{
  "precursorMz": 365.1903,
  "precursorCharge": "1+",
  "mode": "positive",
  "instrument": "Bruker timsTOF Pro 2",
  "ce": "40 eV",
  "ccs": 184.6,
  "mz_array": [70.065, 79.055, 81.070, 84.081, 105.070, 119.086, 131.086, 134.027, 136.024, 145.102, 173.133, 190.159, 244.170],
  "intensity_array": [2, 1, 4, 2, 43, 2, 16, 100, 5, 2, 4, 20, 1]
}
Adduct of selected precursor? [M+H]+
Provide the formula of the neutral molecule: C19H28N2O3S
Substructure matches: amide, sulfonamide, benzene ring
Structure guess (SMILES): c1ccc(C)cc1C1CCCCCN1C(=O)CCN1CCCS1(=O)=O
